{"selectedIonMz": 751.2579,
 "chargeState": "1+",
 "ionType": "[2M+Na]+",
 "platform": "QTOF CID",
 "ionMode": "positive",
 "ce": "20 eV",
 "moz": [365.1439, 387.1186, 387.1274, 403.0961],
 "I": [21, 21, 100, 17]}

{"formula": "C17H18F2N4O3", "rdbe": "10"}
